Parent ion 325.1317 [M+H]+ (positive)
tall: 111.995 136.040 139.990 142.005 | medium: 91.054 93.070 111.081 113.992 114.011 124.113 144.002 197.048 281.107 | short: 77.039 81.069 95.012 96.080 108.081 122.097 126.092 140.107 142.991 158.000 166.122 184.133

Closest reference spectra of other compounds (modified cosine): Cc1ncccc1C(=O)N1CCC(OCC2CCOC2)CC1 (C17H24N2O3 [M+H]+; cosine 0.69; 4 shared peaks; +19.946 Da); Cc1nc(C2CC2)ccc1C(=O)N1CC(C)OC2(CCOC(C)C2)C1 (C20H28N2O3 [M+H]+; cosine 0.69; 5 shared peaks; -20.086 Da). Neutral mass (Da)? 324.1241. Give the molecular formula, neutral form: C16H21ClN2O3. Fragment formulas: 142.005 C6H5ClNO+; 139.990 C6H3ClNO+; 111.995 C5H3ClN+. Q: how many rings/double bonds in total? 7. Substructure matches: amide; pyridine; morpholine; aryl chloride. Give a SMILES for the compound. CC1CC2(CCO1)CN(C(=O)c1cncc(Cl)c1)CC(C)O2. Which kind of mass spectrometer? Bruker timsTOF Pro 2. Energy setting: 40 eV. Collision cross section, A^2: 181.2.
